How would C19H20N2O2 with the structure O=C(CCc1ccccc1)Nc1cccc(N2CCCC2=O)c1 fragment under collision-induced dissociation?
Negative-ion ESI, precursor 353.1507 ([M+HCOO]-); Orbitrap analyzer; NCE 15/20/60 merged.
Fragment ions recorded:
m/z | Abundance | label
41.9980 | 62 | CNO-
44.9976 | 543 | 
175.0868 | 379 | 
307.1453 | 999 | C19H19N2O2-
